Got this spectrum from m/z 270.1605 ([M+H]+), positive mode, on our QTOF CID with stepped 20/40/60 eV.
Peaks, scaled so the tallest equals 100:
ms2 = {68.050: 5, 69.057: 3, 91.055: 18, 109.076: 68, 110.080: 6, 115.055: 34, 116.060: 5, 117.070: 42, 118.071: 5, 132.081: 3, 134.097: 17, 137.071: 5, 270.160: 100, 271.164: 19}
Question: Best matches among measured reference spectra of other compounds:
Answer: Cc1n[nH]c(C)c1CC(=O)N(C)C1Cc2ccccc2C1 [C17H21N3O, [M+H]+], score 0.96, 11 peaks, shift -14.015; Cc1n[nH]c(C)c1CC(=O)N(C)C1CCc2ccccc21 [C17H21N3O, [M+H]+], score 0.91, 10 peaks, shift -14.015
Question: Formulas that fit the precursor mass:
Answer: C8H21ClFN7 (+0.5 ppm), C16H19N3O (+1.5 ppm), C9H16FN9 (+7.3 ppm), C11H25FNO3P (-8.9 ppm), C12H25ClFNO2 (-9.5 ppm); 12 CHNOPSFCl formulas within 10 ppm
Question: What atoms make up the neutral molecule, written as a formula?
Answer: C16H19N3O
Question: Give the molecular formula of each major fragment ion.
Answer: 134.097 C9H12N+; 117.070 C9H9+; 115.055 C9H7+; 109.076 C6H9N2+; 91.055 C7H7+
Question: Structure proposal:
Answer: c1(CC(=O)N2Cc3ccccc3C2C)c(C)n[nH]c1C
Question: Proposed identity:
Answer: 2-(3,5-dimethyl-1H-pyrazol-4-yl)-1-(1-methyl-2,3-dihydro-1H-isoindol-2-yl)ethan-1-one
